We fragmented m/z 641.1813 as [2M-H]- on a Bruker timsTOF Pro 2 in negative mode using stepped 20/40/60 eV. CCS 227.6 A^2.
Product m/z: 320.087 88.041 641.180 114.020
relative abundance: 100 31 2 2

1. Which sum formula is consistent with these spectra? C12H14F3N3O4
2. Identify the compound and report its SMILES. C(Oc1ncccc1CNC(=O)NCCC(=O)O)C(F)(F)F
